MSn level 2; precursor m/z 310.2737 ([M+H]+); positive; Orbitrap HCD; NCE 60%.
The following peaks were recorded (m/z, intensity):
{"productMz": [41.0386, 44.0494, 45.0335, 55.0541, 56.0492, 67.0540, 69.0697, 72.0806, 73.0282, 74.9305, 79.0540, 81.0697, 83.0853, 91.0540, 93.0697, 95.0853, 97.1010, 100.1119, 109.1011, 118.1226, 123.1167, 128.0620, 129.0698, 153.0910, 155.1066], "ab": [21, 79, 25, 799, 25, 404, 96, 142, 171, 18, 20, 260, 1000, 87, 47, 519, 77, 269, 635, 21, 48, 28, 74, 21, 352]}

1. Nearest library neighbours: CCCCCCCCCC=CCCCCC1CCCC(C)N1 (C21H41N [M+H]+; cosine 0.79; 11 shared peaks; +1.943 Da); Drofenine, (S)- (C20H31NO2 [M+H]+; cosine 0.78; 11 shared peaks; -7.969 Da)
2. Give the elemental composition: C19H35NO2
3. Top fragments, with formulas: 155.1066 C9H15O2+, 109.1011 C8H13+, 100.1119 C6H14N+, 95.0853 C7H11+, 83.0853 C6H11+, 81.0697 C6H9+, 67.0540 C5H7+, 55.0541 C4H7+
4. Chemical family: Carboxylic acids and derivatives / Carboxylic acid derivatives
5. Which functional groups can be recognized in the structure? ester; tertiary amine
6. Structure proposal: CCN(CC)CCOC(=O)C1(C2CCCCC2)CCCCC1
7. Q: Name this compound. dicyclomine
